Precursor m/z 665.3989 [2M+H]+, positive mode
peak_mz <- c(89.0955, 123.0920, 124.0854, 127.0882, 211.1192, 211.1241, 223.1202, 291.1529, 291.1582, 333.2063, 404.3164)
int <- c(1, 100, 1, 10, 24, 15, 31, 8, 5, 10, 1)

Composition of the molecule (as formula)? C16H24N6O2. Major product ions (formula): 223.1202 C10H15N4O2+; 211.1192 C9H15N4O2+; 123.0920 C7H11N2+. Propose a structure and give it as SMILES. n1c(C)noc1C1(NC(C)=O)CCN(Cc2cncn2C(C)C)C1. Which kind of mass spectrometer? Bruker timsTOF Pro 2. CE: 60 eV. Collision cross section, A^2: 260.4.
